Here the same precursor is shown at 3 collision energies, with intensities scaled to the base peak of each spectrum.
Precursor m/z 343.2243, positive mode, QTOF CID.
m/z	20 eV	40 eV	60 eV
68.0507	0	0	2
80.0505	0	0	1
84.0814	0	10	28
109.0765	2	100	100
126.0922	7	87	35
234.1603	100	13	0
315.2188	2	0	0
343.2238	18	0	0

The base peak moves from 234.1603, C13H20N3O+, at the lowest energy to 109.0765, C6H9N2+, at the highest.
Which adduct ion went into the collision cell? [M+H]+
Write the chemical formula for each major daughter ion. 234.1603 C13H20N3O+, 126.0922 C7H12NO+, 109.0765 C6H9N2+, 84.0814 C5H10N+
Anyone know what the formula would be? C18H26N6O
2D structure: Cc1n[nH]c(C)c1CCC(=O)N1CCCC1Cn1cc(C2CC2)nn1
